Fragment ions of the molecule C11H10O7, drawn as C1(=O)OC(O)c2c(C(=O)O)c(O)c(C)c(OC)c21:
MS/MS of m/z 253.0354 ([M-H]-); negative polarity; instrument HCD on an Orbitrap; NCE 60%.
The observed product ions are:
strong (>30%): 122.0370 134.0371 135.0449
medium (5-30%): 89.0394 93.0343 106.0421 107.0500 117.0344 121.0293 149.0242 150.0320
